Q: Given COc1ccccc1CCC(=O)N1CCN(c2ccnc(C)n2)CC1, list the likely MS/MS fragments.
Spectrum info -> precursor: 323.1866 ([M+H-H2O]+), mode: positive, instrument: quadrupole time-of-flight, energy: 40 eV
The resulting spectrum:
105.0456	67	C6H5N2+
119.0612	53	C7H7N2+
120.0577	24
146.0721	999	C8H8N3+
CCS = 172.8
